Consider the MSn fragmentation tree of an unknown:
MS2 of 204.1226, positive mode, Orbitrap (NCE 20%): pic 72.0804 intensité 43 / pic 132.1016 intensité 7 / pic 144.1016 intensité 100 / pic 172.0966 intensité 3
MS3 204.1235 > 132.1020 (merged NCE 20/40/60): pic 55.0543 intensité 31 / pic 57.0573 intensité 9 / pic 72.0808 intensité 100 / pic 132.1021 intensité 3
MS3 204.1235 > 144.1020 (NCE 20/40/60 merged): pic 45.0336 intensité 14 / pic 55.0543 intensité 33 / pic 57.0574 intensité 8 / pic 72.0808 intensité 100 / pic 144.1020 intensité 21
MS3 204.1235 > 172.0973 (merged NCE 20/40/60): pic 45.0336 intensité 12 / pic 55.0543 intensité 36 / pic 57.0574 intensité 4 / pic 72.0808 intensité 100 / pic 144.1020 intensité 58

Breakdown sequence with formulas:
C9H18NO4+ -(C3H4O2)-> C6H14NO2+
C9H18NO4+ -(C2H4O2)-> C7H14NO2+
C9H18NO4+ -(CH4O)-> C8H14NO3+
Precursor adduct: [M+H]+. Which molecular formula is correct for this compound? C9H17NO4. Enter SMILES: COC(=O)C(NC(=O)C(C)O)C(C)C.
